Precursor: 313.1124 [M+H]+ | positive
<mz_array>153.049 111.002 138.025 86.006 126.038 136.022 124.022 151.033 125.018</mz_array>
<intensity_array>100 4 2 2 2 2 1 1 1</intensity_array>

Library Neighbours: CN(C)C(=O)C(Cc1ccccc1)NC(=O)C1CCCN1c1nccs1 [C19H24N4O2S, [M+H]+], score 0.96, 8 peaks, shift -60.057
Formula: C16H16N4OS
Fragments: 153.049 C7H9N2S+, 111.002 C4H3N2S+
Smiles: Cc1cccc(-c2noc(C3CCCN3c3nccs3)n2)c1
Name: 3-(3-methylphenyl)-5-[1-(1,3-thiazol-2-yl)pyrrolidin-2-yl]-1,2,4-oxadiazole
Instrument: Bruker timsTOF Pro 2
Collision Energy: 40 eV
Ccs: 173.9
